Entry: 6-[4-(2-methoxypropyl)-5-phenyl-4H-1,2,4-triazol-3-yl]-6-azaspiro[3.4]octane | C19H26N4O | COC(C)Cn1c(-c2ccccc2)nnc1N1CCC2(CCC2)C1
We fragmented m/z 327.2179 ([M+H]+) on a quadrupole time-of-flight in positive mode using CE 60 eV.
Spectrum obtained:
73.0647[37] C4H9O+
77.0388[15] C6H5+
104.0495[18]
116.0496[11]
117.0577[9]
119.0611[16]
144.0561[41] C8H6N3+
161.0827[11] C8H9N4+
171.0666[20] C9H7N4+
173.0830[100] C9H9N4+
185.0825[9] C10H9N4+
211.0994[14] C12H11N4+
225.1142[17] C13H13N4+
227.1291[39] C13H15N4+
CCS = 178.6
